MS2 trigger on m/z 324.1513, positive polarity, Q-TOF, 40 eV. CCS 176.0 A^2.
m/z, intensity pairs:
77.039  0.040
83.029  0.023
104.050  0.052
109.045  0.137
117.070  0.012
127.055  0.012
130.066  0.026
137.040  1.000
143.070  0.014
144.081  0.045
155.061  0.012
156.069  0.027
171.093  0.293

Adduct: [M+H]+
Formula: C19H18FN3O
Groups: amide, benzene ring, pyrazole, aryl fluoride
Smiles: Cc1cccc(C(=O)NCCc2cnn(-c3ccccc3)c2)c1F
Name: 2-fluoro-3-methyl-N-[2-(1-phenyl-1H-pyrazol-4-yl)ethyl]benzamide
